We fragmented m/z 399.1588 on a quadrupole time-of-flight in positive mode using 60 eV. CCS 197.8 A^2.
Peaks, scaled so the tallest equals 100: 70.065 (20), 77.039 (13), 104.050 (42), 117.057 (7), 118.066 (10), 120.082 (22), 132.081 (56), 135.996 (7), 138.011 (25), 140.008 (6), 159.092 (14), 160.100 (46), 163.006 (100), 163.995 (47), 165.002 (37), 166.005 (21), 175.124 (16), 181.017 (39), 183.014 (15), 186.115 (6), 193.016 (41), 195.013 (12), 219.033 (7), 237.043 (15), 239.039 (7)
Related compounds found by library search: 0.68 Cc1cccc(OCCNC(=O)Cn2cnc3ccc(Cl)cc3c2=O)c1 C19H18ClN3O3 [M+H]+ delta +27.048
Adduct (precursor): [M+H]+
Provide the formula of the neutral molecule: C21H23ClN4O2
Peak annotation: 193.016 C9H6ClN2O+; 181.017 C8H6ClN2O+; 163.006 C8H4ClN2+; 160.100 C10H12N2+; 132.081 C9H10N+; 120.082 C8H10N+; 104.050 C7H6N+; 70.065 C4H8N+
Functional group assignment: alcohol, tertiary amine, aniline nitrogen, benzene ring, piperazine, pyrimidine, aryl chloride
SMILES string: O=c1c2cc(Cl)ccc2ncn1CC(O)CN1CCN(c2ccccc2)CC1
Molecule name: 6-chloro-3-[2-hydroxy-3-(4-phenylpiperazin-1-yl)propyl]-3,4-dihydroquinazolin-4-one
